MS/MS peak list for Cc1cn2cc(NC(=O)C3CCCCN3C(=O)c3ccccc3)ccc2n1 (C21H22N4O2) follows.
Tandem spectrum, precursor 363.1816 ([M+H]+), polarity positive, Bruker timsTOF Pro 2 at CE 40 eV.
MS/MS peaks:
# Tall (> 30 %)
148.0874, 252.1138
# Medium (5–30 %)
105.0341
# Short (≤ 5 %)
174.0669, 188.1077
